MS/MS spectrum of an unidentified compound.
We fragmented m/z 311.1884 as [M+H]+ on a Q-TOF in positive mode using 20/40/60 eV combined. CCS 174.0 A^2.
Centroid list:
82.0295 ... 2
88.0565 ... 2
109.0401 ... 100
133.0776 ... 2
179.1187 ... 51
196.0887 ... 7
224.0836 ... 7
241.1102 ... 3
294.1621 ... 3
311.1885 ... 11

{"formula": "C15H23FN4O2", "groups": "amide; pyrrolidine; pyrazole", "smiles": "N1(C(=O)c2cnn(C(CC)CC)c2C)CC(F)CC1C(N)=O", "name": "(2S,4R)-4-fluoro-1-[5-methyl-1-(pentan-3-yl)-1H-pyrazole-4-carbonyl]pyrrolidine-2-carboxamide"}
